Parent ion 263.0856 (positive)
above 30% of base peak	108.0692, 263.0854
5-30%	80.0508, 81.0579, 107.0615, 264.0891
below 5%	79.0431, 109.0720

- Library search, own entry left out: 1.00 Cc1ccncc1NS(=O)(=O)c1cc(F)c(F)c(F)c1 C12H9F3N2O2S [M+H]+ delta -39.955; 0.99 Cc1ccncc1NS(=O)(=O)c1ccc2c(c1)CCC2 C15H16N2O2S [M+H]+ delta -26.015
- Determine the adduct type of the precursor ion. [M+H]+
- Anyone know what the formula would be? C13H14N2O2S
- Exercise: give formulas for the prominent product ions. 108.0692 C6H8N2+; 107.0615 C6H7N2+; 80.0508 C5H6N+; 79.0431 C5H5N+
- Rings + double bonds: 8
- Output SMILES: Cc1ccncc1NS(=O)(=O)c1ccccc1C
- Instrument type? Bruker timsTOF Pro 2
- Energy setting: stepped 20/40/60 eV
- CCS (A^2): 159.2
